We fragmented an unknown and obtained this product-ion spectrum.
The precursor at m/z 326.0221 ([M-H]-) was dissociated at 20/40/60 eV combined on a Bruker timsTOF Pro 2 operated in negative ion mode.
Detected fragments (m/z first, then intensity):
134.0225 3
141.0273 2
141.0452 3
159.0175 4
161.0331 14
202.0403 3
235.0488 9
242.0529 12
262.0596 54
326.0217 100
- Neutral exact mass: 327.0289
- Parent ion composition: C13H7F3N3O2S-
- Peak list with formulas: 161.0331 C6H4F3N2-, 159.0175 C6H2F3N2-
- Which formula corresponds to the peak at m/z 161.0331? C6H4F3N2-
- Neutral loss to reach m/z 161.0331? C7H3NO2S
- From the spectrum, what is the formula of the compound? C13H8F3N3O2S
- Substructure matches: aniline nitrogen; nitrile; sulfonamide; benzene ring; pyridine; trifluoromethyl
- Elucidated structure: N#Cc1cccc(S(=O)(=O)Nc2cc(C(F)(F)F)ccn2)c1
